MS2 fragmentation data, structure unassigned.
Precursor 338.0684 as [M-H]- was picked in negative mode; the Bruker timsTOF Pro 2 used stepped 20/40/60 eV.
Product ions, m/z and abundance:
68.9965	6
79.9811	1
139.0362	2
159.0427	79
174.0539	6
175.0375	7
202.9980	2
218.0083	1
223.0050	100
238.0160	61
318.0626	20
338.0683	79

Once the [M-H]- adduct is accounted for, M = 338.0684 + 1.0073 = 339.0757 Da.
Accurate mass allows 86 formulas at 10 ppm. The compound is C13H16F3NO4S (+1.4 ppm, 5 rings plus double bonds).
With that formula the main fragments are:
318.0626 C13H14F2NO4S-, loss of hydrogen fluoride (FH)
238.0160 C8H7F3NO2S-, loss of C5H8O2
223.0050 C8H6F3O2S-, loss of C5H9NO2
159.0427 C8H6F3-, loss of C5H9NO4S
68.9965 CF3-, loss of C12H15NO4S
Verdict: CC(C)C(NS(=O)(=O)c1ccc(CC(F)(F)F)cc1)C(=O)O (formula C13H16F3NO4S).
